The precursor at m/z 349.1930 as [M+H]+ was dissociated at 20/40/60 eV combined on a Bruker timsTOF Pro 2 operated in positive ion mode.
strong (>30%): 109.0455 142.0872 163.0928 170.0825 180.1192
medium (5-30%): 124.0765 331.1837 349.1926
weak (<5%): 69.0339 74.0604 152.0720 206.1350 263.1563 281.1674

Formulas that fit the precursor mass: C19H25FN2O3 (+2.3 ppm), C15H29F4O2P (+4.6 ppm), C19H25F5 (-5.5 ppm); 40 CHNOPSFCl formulas within 10 ppm
Formula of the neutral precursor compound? C19H25FN2O3
Assign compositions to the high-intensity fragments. 180.1192 C11H15FN+; 170.0825 C8H12NO3+; 163.0928 C11H12F+; 142.0872 C7H12NO2+; 109.0455 C7H6F+
Structure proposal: C1CCC(NC(=O)C(NC(=O)C2CC2)C(C)O)C1c1ccc(F)cc1
Which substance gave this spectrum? 2-(cyclopropylformamido)-N-[2-(4-fluorophenyl)cyclopentyl]-3-hydroxybutanamide
